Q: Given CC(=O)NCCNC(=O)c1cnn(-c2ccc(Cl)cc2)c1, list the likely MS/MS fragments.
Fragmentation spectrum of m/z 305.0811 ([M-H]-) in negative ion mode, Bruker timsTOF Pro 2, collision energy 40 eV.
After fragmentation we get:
126.0122|100,
150.0117|65,
177.0226|96 "C9H6ClN2-"
CCS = 177.1
